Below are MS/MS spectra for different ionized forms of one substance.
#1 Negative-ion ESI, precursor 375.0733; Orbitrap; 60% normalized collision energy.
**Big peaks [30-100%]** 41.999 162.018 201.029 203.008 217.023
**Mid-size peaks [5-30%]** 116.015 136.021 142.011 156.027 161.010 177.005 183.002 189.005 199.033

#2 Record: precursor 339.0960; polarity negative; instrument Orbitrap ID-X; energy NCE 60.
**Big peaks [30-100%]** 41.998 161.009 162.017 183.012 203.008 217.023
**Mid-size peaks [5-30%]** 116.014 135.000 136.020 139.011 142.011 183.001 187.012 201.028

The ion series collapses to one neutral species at 340.1039 from 375.0733 as [M+Cl]-, 340.1033 from 339.0960 as [M-H]-.
Formula: C16H15F3N2O3
Fragments: from the [M-H]- precursor, 217.023 C8H4F3N2O2-; 203.008 C7H2F3N2O2-; 162.017 C6H3F3NO-; 161.009 C6H2F3NO-; 41.998 CNO-
Smiles: CC(O)(CNC(=O)c1c[nH]c(=O)c(C(F)(F)F)c1)c1ccccc1
